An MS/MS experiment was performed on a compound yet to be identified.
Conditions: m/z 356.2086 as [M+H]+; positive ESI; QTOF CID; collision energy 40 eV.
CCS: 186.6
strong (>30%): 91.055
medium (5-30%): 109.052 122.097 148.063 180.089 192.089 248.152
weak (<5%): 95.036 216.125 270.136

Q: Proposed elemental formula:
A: C19H25N5O2
Q: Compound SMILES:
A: CCC(C)(O)CN(Cc1ccccc1)c1cc(COC)nc2ncnn12
Q: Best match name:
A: 1-{benzyl[5-(methoxymethyl)-[1,2,4]triazolo[1,5-a]pyrimidin-7-yl]amino}-2-methylbutan-2-ol
